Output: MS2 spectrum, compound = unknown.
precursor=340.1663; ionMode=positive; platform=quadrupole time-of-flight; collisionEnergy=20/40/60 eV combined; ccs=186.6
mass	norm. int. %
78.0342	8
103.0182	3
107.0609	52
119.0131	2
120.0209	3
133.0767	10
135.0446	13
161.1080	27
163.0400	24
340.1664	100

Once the [M+H]+ adduct is accounted for, M = 340.1663 - 1.0073 = 339.1590 Da.
Candidate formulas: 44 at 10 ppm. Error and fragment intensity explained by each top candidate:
C12H21N9OS +0.1 ppm, 87%
C16H22FN3O4 -1.2 ppm, 100%
C19H21N3O3 +2.2 ppm, 100%
C17H23F2N3S +2.8 ppm, 85%
C16H25N3O3S -7.8 ppm, 100%
Equal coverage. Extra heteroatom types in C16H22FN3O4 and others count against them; C19H21N3O3 stands (+2.2 ppm, RDBE 11).
Consistent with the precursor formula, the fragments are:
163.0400 C9H7O3+, loss of C10H15N3
161.1080 C10H13N2+, loss of C9H9NO3
135.0446 C8H7O2+, loss of C11H15N3O
133.0767 C8H9N2+, loss of C11H13NO3
107.0609 C6H7N2+, loss of C13H15NO3
Annotated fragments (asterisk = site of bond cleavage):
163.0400 *C(=O)c1cccc(C(=O)OC)c1
161.1080 *C1CCN(c2ccccn2)CC1
135.0446 *c1cccc(C(=O)OC)c1
Formula C19H21N3O3 - structure C(=O)(NC1CCN(c2ccccn2)CC1)c1cccc(C(=O)OC)c1.
